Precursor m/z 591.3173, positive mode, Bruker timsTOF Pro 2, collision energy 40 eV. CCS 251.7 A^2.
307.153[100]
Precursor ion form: [2M+Na]+. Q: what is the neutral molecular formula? C16H20N4O. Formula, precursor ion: C32H40N8NaO2+. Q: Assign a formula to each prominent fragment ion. 307.153 C16H20N4NaO+. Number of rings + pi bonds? 9.
